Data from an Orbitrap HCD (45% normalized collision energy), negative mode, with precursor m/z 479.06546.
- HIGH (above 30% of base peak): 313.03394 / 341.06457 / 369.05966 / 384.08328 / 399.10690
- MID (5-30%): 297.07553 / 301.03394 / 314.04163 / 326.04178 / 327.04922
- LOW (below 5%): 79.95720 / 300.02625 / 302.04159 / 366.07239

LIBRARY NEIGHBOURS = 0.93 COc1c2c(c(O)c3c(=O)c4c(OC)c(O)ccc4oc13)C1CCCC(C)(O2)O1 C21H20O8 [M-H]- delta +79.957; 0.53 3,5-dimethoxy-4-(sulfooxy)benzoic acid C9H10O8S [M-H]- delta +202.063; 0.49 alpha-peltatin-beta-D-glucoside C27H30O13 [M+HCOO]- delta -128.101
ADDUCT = [M-H]-
NEUTRAL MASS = 480.0726
CANDIDATE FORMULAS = C29H15F2O3P (+0.1 ppm), C21H20O11S (+0.2 ppm), C19H26Cl2F4OS2 (-2.3 ppm), C17H19ClF6N2O3S (+3.8 ppm); 253 CHNOPSFCl formulas within 5 ppm
FORMULA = C21H20O11S
FRAGMENTS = 399.10690 C21H19O8-; 384.08328 C20H16O8-; 369.05966 C19H13O8-; 341.06457 C18H13O7-; 79.95720 O3S-
DIAGNOSTIC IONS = 79.95720 = SO3 radical anion
RDBE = 12
CLASS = Organoheterocyclic compounds > Benzopyrans > 1-benzopyrans
GROUPS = phenol; methoxy; sulfate ester; benzene ring
SMILES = O1c2c(c(O)c3c(=O)c4c(OC)c(OS(=O)(=O)O)ccc4oc3c2OC)C2CCCC1(C)O2
